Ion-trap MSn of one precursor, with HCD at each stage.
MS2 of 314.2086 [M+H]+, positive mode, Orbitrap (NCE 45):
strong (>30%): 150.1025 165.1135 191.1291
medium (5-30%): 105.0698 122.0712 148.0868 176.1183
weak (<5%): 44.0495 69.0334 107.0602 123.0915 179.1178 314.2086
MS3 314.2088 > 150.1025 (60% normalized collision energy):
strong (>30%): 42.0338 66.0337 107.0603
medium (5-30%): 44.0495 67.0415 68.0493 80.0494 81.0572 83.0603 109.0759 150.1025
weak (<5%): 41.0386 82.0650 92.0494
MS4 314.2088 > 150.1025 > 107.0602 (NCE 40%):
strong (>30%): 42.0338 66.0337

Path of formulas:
C16H24N7+ -(C8H12N4)-> C8H12N3+ -(C2H5N)-> C6H7N2+
{"formula": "C16H23N7", "smiles": "Cc1cc(N2CCN(c3ccc(N(C)C)nn3)CC2)nc(C)n1"}
